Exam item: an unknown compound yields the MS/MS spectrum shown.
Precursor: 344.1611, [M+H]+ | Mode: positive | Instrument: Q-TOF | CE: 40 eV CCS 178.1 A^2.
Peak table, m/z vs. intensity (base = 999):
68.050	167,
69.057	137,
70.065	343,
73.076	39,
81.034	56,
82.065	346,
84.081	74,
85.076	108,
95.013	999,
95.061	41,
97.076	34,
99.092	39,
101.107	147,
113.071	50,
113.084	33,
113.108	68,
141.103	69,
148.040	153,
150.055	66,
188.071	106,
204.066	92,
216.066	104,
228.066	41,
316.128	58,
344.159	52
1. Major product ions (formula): 148.040 C8H6NO2+, 101.107 C5H13N2+, 95.013 C5H3O2+, 85.076 C4H9N2+, 82.065 C5H8N+, 70.065 C4H8N+, 69.057 C4H7N+, 68.050 C4H6N+
2. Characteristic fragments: 70.065 = pyrrolinium (proline/pyrrolidine immonium)
3. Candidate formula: C18H21N3O4
4. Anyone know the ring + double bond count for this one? 10
5. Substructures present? amide, secondary amine, benzene ring, pyrrolidine, furan
6. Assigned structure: CN(C(=O)COc1cccc(NC(=O)c2ccco2)c1)C1CCNC1
7. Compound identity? N-(3-{[methyl(pyrrolidin-3-yl)carbamoyl]methoxy}phenyl)furan-2-carboxamide
